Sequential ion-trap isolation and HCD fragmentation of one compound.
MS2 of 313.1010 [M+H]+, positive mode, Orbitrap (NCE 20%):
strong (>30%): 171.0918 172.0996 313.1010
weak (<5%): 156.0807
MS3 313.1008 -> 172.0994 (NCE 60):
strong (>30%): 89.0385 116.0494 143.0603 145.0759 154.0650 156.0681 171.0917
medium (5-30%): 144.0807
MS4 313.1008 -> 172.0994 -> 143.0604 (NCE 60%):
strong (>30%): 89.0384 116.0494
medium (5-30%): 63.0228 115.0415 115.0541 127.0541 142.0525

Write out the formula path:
C17H17N2O2S+ -(C6H5O2S)-> C11H12N2+ -(C2H5)-> C9H7N2+
- State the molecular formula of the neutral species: C17H16N2O2S
- SMILES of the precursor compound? Nc1cccc2c1c1c(n2S(=O)(=O)c2ccccc2)CCC1
